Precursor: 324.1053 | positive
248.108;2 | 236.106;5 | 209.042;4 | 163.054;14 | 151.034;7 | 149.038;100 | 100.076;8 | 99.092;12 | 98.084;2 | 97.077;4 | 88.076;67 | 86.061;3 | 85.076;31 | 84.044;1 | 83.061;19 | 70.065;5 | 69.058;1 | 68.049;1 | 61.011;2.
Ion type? [M+H]+. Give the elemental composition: C11H21N3O4S2. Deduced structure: CSCC(=O)N1CCN(S(=O)(=O)N2CCOCC2)CC1. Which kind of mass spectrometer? Bruker timsTOF Pro 2. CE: 40 eV. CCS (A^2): 166.5.
